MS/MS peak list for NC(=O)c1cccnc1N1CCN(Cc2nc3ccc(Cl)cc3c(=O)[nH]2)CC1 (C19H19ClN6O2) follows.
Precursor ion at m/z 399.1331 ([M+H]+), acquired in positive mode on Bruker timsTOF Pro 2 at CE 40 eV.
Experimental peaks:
<peaks>
	147.056 / 78 [C8H7N2O+]
	159.056 / 88 [C9H7N2O+]
	161.071 / 20 [C9H9N2O+]
	164.082 / 34 [C8H10N3O+]
	170.071 / 14 [C10H8N3+]
	176.082 / 100 [C9H10N3O+]
	202.098 / 61 [C11H12N3O+]
	219.125 / 74 [C11H15N4O+]
</peaks>
